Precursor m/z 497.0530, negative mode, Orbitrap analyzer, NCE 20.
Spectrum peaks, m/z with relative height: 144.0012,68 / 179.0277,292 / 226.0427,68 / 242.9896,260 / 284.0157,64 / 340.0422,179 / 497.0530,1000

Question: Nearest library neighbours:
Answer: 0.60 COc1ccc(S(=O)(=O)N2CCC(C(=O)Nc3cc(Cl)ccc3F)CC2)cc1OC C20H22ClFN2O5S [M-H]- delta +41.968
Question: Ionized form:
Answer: [M-H]-
Question: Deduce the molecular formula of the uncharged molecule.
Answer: C20H20ClFN4O4S2
Question: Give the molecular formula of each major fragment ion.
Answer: 284.0157 C12H11ClNO3S-
Question: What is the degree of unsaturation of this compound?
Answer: 12
Question: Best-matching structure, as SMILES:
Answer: CCc1nc(-c2csc(S(=O)(=O)N3CCCC(C(=O)Nc4ccc(F)c(Cl)c4)C3)c2)no1
